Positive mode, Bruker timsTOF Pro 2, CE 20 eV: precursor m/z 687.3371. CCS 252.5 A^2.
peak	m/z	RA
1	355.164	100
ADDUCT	[2M+Na]+
NEUTRAL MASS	332.1736
FORMULA	C18H24N2O4
FRAGMENTS	355.164 C18H24N2NaO4+
